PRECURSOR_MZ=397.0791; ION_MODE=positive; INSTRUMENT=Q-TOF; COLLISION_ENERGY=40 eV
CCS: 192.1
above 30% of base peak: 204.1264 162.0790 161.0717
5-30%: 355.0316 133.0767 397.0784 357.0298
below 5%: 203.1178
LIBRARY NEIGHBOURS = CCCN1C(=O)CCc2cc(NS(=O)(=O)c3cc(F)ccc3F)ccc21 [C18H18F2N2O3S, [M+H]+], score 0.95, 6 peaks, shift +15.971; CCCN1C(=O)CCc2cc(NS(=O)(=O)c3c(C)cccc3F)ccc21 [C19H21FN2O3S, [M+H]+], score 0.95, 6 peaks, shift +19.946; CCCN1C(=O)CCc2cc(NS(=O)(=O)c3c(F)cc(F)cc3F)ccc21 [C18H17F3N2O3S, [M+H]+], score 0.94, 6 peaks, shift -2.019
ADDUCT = [M+H]+
FORMULA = C18H18ClFN2O3S
PRECURSOR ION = C18H19ClFN2O3S+
FRAGMENTS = 355.0316 C15H13ClFN2O3S+; 203.1178 C12H15N2O+; 162.0790 C9H10N2O+
GROUPS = lactam; aniline nitrogen; sulfonamide; benzene ring; aryl fluoride; aryl chloride
SMILES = C1(=O)CCc2cc(NS(=O)(=O)c3cc(F)ccc3Cl)ccc2N1CCC
